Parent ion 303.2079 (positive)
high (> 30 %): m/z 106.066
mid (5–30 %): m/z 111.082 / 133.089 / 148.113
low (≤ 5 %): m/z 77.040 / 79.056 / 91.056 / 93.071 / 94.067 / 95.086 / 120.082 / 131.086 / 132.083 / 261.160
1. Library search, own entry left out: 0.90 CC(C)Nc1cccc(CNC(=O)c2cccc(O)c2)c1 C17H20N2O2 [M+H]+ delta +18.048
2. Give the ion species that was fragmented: [M+H]+
3. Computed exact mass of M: 302.1994
4. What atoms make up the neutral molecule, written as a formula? C18H26N2O2
5. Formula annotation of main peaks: 148.113 C10H14N+, 133.089 C9H11N+, 120.082 C8H10N+, 111.082 C7H11O+, 106.066 C7H8N+, 93.071 C7H9+, 79.056 C6H7+, 77.040 C6H5+
6. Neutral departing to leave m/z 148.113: C8H13NO2
7. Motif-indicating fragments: 91.056 = benzyl/tropylium; 77.040 = phenyl
8. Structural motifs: amide; aniline nitrogen; benzene ring
9. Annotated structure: O1C2CCC1C(C)(C(=O)NCc1cccc(NC(C)C)c1)C2
10. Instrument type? Bruker timsTOF Pro 2
11. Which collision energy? 40 eV
12. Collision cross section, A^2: 179.0
